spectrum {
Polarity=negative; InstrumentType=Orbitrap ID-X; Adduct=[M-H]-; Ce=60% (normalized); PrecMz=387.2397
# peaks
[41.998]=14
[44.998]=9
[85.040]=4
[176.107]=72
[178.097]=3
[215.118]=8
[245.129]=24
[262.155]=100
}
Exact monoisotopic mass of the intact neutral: 388.2474. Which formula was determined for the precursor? C21H31N4O3-. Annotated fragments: 262.155 C14H20N3O2-; 245.129 C14H17N2O2-; 176.107 C11H14NO-. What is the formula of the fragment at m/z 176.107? C11H14NO-. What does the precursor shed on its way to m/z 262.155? C7H11NO. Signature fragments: 41.998 = cyanate. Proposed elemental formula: C21H32N4O3. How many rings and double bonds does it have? 8. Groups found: amide, urea, benzene ring. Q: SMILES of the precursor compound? CC(C)(C)C(=O)Nc1ccc(C(=O)NCCNC(=O)NC2CCCCC2)cc1.
